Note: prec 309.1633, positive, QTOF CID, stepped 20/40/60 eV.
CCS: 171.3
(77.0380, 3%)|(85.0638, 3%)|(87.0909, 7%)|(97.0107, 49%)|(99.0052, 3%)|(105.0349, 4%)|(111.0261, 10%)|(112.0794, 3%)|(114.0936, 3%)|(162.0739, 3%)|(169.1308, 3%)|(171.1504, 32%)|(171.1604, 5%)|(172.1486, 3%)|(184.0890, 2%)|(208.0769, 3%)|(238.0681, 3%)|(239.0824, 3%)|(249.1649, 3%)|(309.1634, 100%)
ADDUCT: [M+H]+
NEUTRAL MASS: 308.1558
FORMULA: C16H24N2O2S
GROUPS: amide; tertiary amine; piperazine; thiophene
SMILES: O=C(CCc1ccsc1)N1CCN(CC2CCCO2)CC1
NAME: 1-{4-[(oxolan-2-yl)methyl]piperazin-1-yl}-3-(thiophen-3-yl)propan-1-one
